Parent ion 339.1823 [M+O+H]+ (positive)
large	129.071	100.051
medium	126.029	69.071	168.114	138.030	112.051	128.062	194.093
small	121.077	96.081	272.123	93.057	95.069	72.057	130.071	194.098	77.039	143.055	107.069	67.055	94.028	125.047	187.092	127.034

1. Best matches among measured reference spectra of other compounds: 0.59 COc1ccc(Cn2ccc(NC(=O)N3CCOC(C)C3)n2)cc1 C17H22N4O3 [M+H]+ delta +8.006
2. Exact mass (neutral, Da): 322.1794
3. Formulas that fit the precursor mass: C11H24ClFN8 (+1.4 ppm), C19H22N4O (+2.3 ppm), C19H30S2 (+3.8 ppm), C14H22F4N4 (+6.4 ppm); 25 CHNOPSFCl formulas within 10 ppm
4. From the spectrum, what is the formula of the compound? C19H22N4O
5. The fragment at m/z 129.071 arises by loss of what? C9H14N4O2
6. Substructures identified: urea, benzene ring, pyrrolidine, pyrazole
7. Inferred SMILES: CC(C1CC1)n1cc(NC(=O)N2C3CCC2c2ccccc23)cn1
8. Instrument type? Bruker timsTOF Pro 2
9. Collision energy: 40 eV
10. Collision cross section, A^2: 190.0
